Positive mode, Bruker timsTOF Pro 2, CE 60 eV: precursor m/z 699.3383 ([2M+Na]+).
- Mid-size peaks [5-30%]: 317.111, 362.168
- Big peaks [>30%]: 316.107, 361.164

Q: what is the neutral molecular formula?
C19H22N4O2
Assign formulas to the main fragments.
361.164 C19H22N4NaO2+, 316.107 C17H15N3NaO2+
Structure, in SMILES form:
CN(C)Cc1c(C(=O)Nc2cc3n(n2)CCCC3)oc2ccccc12
